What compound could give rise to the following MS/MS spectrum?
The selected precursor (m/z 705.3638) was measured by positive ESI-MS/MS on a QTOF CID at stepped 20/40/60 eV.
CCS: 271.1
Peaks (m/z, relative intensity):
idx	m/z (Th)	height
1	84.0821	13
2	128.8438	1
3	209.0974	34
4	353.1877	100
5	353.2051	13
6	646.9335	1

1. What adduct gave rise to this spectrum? [2M+H]+
2. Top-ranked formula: C21H24N2O3
3. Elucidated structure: O=C(NCc1ccc(-c2ccc3c(c2)CCO3)cc1)N1CCCC(O)C1
